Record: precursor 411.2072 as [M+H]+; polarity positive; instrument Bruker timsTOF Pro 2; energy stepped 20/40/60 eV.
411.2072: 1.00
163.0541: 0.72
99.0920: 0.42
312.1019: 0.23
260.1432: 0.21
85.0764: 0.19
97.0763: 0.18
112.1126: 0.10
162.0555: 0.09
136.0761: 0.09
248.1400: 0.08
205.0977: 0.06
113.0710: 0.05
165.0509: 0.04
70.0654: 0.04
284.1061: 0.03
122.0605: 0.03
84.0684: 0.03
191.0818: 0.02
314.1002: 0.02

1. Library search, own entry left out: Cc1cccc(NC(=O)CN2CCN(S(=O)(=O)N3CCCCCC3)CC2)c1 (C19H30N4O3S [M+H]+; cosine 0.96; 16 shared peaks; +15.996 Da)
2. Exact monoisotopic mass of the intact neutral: 410.1988
3. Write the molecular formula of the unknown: C19H30N4O4S
4. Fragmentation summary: 312.1019 C13H18N3O4S+; 248.1400 C13H18N3O2+; 205.0977 C11H13N2O2+; 162.0555 C9H8NO2+; 136.0761 C8H10NO+; 99.0920 C5H11N2+; 97.0763 C5H9N2+; 85.0764 C4H9N2+
5. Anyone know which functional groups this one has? amide; methoxy; tertiary amine; sulfonamide; benzene ring; piperazine
6. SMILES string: N(C(=O)CN1CCN(S(=O)(=O)N2CCCCCC2)CC1)c1ccc(OC)cc1
